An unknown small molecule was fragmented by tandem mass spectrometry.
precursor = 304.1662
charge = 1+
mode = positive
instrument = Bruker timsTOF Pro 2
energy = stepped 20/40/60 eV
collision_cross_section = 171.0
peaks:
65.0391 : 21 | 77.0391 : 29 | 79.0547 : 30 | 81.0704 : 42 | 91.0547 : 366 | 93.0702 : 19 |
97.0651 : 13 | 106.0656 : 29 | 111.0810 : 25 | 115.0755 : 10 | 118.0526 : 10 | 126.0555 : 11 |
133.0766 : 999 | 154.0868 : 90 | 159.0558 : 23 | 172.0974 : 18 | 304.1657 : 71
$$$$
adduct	[M+H]+
formula	C16H21N3O3
smiles	n1oc(NCC2(CCO)CCOC2)nc1-c1ccc(C)cc1
name	2-[3-({[3-(4-methylphenyl)-1,2,4-oxadiazol-5-yl]amino}methyl)oxolan-3-yl]ethan-1-ol
